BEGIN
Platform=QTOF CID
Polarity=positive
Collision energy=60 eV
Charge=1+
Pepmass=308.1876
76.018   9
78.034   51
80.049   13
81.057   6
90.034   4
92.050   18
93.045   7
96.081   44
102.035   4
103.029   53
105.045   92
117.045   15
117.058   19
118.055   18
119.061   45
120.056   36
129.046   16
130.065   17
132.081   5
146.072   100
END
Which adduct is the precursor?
[M+H]+
From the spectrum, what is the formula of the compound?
C18H21N5
Key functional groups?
tertiary amine; aniline nitrogen; nitrile; pyridine; pyrrolidine
In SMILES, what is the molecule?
CN(CC1CCN(C)C1c1cccnc1)c1ncccc1C#N
